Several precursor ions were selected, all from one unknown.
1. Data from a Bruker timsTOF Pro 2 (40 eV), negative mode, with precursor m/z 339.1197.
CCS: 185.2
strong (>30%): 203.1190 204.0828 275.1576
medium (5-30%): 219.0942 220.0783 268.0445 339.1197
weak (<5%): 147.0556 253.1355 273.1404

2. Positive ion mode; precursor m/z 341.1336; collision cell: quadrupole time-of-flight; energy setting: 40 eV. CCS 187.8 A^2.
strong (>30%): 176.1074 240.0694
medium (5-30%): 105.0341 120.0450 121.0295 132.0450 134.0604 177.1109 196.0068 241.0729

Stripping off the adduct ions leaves 340.1270 from 339.1197 as [M-H]-, 340.1263 from 341.1336 as [M+H]+.
1. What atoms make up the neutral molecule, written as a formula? C16H21FN2O3S
2. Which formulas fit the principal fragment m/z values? from the [M+H]+ precursor, 240.0694 C11H14NO3S+; 196.0068 C8H6NO3S+; 134.0604 C8H8NO+
3. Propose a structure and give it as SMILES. CC(C)CNS(=O)(=O)c1ccc(C(=O)N2CCC=C(F)C2)cc1
